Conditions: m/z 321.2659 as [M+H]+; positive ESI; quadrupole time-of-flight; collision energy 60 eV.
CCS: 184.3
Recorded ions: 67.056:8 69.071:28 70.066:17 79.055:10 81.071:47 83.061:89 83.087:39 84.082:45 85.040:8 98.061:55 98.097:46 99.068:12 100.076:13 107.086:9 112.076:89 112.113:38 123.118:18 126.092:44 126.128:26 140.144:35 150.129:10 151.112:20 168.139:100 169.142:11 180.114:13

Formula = C18H32N4O
Groups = urea, piperidine, imidazole
Smiles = Cc1nccn1CC(C)CNC(=O)N1CCCCC1CC(C)C
